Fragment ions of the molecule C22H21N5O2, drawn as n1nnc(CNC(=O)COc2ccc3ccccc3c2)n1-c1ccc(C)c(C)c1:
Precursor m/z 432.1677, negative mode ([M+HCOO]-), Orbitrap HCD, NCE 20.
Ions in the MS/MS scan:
42.0092;0.11|44.9976;0.11|143.0495;0.57|145.0764;0.40|178.0865;0.10|199.0867;0.05|328.1558;0.15|343.1441;0.58|386.1614;1.00
